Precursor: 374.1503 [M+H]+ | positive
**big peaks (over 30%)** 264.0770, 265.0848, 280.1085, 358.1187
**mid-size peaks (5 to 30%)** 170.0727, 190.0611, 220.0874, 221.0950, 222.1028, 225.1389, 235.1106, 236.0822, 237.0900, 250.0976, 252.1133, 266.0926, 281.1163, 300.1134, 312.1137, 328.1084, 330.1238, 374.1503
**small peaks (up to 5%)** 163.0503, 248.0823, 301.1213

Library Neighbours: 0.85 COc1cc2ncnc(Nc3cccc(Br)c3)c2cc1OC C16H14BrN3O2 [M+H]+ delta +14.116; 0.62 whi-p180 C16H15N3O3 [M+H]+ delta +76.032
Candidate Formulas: C15H19N9OS (-0.8 ppm), C22H19N3O3 (+1.0 ppm), C15H25ClN5O2P (-1.1 ppm), C10H22F2N7O4P (-2.3 ppm), C14H23N5O5S (+2.8 ppm); 44 CHNOPSFCl formulas within 5 ppm
Formula: C22H19N3O3
Precursor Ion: C22H20N3O3+
Fragments: 358.1187 C21H16N3O3+; 330.1238 C20H16N3O2+; 328.1084 C20H14N3O2+; 280.1085 C16H14N3O2+; 266.0926 C15H12N3O2+; 264.0770 C15H10N3O2+; 250.0976 C15H12N3O+; 236.0822 C14H10N3O+
Class: Benzene and substituted derivatives / Diphenylethers
Smiles: COc1cc2ncnc(Nc3ccc(Oc4ccccc4)cc3)c2cc1OC
Instrument: Orbitrap ID-X
Collision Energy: NCE 60
